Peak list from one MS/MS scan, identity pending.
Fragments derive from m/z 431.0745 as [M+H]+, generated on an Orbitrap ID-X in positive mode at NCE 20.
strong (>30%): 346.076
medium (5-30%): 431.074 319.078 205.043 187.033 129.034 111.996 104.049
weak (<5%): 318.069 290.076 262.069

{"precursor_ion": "C21H15N6OS2+", "formula": "C21H14N6OS2", "rdbe": "18", "groups": "benzene ring; pyrazole; thiazole", "name": "BTSA1", "smiles": "O=c1c(N=Nc2nccs2)c(-c2ccccc2)[nH]n1-c1nc(-c2ccccc2)cs1"}
